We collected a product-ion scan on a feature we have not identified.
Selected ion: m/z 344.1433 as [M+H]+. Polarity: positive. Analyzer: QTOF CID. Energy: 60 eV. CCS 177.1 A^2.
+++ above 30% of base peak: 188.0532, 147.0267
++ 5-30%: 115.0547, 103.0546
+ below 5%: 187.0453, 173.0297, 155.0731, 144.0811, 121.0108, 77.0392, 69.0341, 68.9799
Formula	C18H21N3O2S
Smiles	Cc1nc(-c2cccc(CNC(=O)C3CC(C)CC(=O)N3)c2)cs1
Name	(2S,4S)-4-methyl-N-{[3-(2-methyl-1,3-thiazol-4-yl)phenyl]methyl}-6-oxopiperidine-2-carboxamide
